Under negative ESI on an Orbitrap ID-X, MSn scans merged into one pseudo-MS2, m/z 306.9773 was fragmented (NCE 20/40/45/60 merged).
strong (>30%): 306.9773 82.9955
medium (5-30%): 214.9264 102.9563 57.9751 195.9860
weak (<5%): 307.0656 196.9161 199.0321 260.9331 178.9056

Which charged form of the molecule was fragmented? [M-H]-. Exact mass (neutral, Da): 307.9845. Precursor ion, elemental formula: C13H8ClN2OS2-. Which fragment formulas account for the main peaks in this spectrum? 82.9955 C4H3S-. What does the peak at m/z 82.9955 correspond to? C4H3S-. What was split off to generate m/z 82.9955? C9H5ClN2OS. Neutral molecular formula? C13H9ClN2OS2. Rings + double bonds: 10. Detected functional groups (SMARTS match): amide; benzene ring; thiophene; thiazole; aryl chloride. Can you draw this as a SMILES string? Cc1cc2sc(NC(=O)c3cccs3)nc2cc1Cl.
